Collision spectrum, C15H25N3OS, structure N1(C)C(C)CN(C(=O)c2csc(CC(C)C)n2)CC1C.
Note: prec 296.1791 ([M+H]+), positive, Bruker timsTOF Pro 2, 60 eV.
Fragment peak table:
196.0672 = 14 C9H12N2OS+
170.0452 = 6
168.0484 = 100 C8H10NOS+
150.0377 = 12 C8H8NS+
140.0535 = 29 C7H10NS+
126.0006 = 11 C5H4NOS+
124.9933 = 14 C5H3NOS+
124.0761 = 13 C7H10NO+
99.0266 = 41
98.0060 = 8 C4H4NS+
96.9982 = 9 C4H3NS+
84.9743 = 21
83.9902 = 12 C3H2NS+
82.0652 = 14 C5H8N+
79.0544 = 7 C6H7+
65.0391 = 6 C5H5+
Collision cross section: 173.0
